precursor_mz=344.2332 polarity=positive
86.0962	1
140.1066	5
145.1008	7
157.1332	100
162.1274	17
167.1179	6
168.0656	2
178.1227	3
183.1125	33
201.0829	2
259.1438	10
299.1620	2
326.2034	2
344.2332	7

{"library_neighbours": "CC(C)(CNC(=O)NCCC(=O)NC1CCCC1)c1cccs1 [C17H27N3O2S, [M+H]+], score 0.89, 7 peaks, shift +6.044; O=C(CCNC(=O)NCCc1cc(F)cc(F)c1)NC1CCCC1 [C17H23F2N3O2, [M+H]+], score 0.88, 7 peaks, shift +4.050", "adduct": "[M+H]+", "candidate_formulas": "C20H29N3O2 (-0.2 ppm), C11H31FN7O2P (-0.5 ppm), C17H33ClF3N (+1.6 ppm), C15H30ClN7 (+2.3 ppm), C18H34NO3P (-5.0 ppm); 12 CHNOPSFCl formulas within 5 ppm", "formula": "C20H29N3O2", "fragments": "259.1438 C15H19N2O2+, 183.1125 C9H15N2O2+, 162.1274 C11H16N+, 157.1332 C8H17N2O+, 145.1008 C11H13+", "smiles": "O=C(NCCC(=O)N1CCCCC1)NCC1CCCc2ccccc21", "instrument": "Orbitrap ID-X", "collision_energy": "20% (normalized)"}
